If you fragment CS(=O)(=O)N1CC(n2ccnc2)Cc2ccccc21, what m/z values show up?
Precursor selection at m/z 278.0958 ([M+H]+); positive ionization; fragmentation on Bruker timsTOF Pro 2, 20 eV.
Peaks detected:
peak_mz: 278.0966, 130.0657, 210.0589, 199.1111, 170.0840, 169.0765, 132.0807, 212.0563
rel_int: 100, 79, 36, 30, 13, 11, 8, 2
annotation: C13H16N3O2S+, C9H8N+, C10H12NO2S+, C12H13N3+, C11H10N2+, C11H9N2+, C9H10N+, -
